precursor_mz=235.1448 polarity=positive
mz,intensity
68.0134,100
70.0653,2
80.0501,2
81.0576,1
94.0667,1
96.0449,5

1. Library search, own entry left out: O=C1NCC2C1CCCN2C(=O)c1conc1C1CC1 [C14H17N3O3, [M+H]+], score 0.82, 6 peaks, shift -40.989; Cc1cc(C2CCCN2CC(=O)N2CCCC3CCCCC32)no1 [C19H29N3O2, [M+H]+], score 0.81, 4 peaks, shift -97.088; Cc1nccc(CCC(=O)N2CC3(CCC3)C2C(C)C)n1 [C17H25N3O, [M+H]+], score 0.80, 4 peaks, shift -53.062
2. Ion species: [M+H-H2O]+
3. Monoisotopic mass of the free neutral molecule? 252.1474
4. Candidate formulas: C13H20N2O3 (+2.8 ppm), C12H25ClO3 (-4.5 ppm), C13H20F4 (-8.0 ppm), C13H23ClF2 (+9.7 ppm); 10 CHNOPSFCl formulas within 10 ppm
5. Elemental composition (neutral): C13H20N2O3
6. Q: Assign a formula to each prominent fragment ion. 96.0449 C5H6NO+; 68.0134 C3H2NO+
7. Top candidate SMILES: CCc1noc(C)c1C(=O)N(C)CC1(CO)CC1
8. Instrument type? Bruker timsTOF Pro 2
9. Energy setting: 60 eV
10. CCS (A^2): 152.0
